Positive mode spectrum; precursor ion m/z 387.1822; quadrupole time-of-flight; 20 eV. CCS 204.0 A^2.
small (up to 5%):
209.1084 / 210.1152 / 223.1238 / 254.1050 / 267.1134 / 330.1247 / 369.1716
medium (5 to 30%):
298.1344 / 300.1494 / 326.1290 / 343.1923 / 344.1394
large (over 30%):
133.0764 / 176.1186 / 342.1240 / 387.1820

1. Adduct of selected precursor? [M+H]+
2. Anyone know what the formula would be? C23H22N4O2
3. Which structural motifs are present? carboxylic acid, tertiary amine, nitrile, benzene ring, pyridine
4. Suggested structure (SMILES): CCN1CC(=Cc2cc(C#N)n(C)c2C)c2nc3ccccc3c(C(=O)O)c2C1
